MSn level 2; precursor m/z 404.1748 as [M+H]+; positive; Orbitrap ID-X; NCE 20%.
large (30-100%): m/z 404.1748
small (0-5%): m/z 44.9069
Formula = C19H25N5O3S
Precursor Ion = C19H26N5O3S+
